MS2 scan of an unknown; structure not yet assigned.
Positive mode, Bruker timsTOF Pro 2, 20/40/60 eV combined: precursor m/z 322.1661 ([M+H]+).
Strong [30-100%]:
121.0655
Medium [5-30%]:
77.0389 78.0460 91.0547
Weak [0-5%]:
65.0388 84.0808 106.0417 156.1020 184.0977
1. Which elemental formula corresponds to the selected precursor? C17H24NO5+
2. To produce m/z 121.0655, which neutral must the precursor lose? C9H15NO4
3. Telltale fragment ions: 91.0547 = benzyl/tropylium, 84.0808 = tetrahydropyridinium (piperidine type), 77.0389 = phenyl
4. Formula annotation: C17H23NO5
5. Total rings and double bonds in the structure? 7
6. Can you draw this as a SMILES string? O(C)c1cccc(COC(C)C(=O)N2CCCCC2C(=O)O)c1
